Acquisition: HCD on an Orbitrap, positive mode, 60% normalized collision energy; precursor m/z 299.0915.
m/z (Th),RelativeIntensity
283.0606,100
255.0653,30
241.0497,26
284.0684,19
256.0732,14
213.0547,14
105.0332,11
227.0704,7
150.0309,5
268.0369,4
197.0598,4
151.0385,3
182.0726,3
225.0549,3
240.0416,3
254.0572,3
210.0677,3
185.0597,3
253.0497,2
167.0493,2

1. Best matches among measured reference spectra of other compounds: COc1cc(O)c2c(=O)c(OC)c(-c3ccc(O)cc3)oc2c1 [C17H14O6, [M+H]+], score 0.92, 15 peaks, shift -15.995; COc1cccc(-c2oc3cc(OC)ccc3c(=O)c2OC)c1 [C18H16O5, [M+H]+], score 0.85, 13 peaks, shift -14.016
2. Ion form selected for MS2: [M+H]+
3. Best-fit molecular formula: C17H14O5
4. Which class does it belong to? Phenylpropanoids and polyketides > Flavonoids
5. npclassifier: Shikimates and Phenylpropanoids; Flavonoids
6. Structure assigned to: 5-Hydroxy-3,7-dimethoxyflavone
7. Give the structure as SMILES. COc1cc(O)c2c(=O)c(OC)c(-c3ccccc3)oc2c1
